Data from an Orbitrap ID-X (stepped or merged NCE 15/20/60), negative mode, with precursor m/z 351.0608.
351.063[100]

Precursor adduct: [M+Cl]-. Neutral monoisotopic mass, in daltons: 316.0915. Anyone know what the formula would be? C13H20N2O3S2. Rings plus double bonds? 5.
